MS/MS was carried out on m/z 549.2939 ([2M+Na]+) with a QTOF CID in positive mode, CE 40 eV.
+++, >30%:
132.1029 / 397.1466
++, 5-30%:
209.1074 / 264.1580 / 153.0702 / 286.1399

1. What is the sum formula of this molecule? C15H21NO3
2. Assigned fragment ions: 286.1399 C15H21NNaO3+, 132.1029 C6H14NO2+
3. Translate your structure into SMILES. CCOC(=O)CN(CC)C(=O)Cc1ccc(C)cc1
